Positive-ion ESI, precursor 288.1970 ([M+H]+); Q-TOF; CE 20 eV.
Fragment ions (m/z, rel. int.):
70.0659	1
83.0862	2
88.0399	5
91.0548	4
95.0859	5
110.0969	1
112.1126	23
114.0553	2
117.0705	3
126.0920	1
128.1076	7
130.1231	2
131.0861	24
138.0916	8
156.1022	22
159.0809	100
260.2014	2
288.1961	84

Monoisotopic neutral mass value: 287.1885. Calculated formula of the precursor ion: C18H26NO2+. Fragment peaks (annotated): 159.0809 C11H11O+, 131.0861 C10H11+, 112.1126 C7H14N+. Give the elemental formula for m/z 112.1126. C7H14N+. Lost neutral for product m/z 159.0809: C7H15NO. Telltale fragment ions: 91.0548 = benzyl/tropylium. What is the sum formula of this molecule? C18H25NO2. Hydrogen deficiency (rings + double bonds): 7. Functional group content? amide, alcohol, benzene ring. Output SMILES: O=C(N1CCCC(CO)CC1)C1(Cc2ccccc2)CC1.
